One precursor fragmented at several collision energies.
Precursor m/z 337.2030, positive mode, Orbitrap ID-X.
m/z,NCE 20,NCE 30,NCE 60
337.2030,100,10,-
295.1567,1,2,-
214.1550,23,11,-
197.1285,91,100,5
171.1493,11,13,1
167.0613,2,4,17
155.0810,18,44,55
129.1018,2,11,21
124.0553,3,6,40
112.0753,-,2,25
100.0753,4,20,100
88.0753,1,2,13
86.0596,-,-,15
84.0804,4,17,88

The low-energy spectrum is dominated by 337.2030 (C17H26FN4O2+), the high-energy spectrum by 100.0753 (C5H10NO+).
1. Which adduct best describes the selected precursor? [M+H]+
2. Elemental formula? C17H25FN4O2
3. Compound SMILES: CC(NC(=O)N1CC(C)C(N2CCOCC2)C1)c1cncc(F)c1
